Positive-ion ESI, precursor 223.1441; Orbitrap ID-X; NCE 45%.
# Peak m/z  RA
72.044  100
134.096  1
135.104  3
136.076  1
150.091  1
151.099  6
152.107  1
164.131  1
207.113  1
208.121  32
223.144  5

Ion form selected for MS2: [M]+. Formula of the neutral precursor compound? C12H19N2O2+. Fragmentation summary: 208.121 C11H16N2O2+; 151.099 C9H13NO+; 72.044 C3H6NO+. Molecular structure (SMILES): CN(C)C(=O)Oc1cccc([N+](C)(C)C)c1. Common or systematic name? Neostigmine.
